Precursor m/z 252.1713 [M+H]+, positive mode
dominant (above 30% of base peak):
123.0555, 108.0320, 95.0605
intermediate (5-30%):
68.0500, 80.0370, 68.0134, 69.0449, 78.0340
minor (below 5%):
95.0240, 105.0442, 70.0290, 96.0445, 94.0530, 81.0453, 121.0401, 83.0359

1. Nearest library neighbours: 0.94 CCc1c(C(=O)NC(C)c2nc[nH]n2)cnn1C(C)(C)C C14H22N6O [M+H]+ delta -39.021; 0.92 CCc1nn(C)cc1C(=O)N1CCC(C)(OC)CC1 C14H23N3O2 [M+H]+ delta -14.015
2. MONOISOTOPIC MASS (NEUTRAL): 251.1634
3. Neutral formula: C13H21N3O2
4. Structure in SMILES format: C(C)c1c(C(=O)N2CC(O)C2)cnn1CC(C)C
5. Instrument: Bruker timsTOF Pro 2
6. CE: 60 eV
7. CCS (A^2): 161.8
